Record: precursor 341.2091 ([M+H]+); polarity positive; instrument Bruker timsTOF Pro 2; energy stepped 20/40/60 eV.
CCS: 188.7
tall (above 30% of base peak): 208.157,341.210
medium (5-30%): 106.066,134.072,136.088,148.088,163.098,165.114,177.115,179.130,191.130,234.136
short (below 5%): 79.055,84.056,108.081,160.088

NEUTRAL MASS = 340.2012
PRECURSOR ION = C18H25N6O+
FRAGMENTS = 234.136 C11H16N5O+, 208.157 C10H18N5+, 179.130 C9H15N4+, 165.114 C8H13N4+, 163.098 C8H11N4+, 148.088 C8H10N3+, 136.088 C7H10N3+, 106.066 C7H8N+
FORMULA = C18H24N6O
RDBE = 10
GROUPS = amide; tertiary amine; pyrrolidine
SMILES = C1N(C)CC(c2nnc(C)[nH]2)C12CN(C(=O)c1[nH]ccc1C1CC1)C2
